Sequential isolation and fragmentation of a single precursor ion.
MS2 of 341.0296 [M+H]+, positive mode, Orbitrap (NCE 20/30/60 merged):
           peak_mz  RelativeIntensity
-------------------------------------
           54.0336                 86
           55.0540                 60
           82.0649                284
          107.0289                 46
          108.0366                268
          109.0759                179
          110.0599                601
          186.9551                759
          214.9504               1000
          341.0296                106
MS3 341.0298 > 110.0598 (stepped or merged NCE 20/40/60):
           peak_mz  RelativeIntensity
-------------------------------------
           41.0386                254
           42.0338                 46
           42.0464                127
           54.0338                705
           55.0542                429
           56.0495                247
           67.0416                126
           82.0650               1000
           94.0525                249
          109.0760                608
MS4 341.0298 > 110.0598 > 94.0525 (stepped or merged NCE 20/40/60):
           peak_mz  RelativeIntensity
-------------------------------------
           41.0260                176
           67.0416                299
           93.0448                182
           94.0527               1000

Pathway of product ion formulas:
C14H15BrFN2O2+ -(C8H7BrFNO)-> C6H8NO+
From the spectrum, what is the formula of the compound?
C14H14BrFN2O2
Proposed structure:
CCc1nc(CNC(=O)c2cc(F)cc(Br)c2C)co1
Common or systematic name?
3-bromo-N-[(2-ethyl-1,3-oxazol-4-yl)methyl]-5-fluoro-2-methylbenzamide
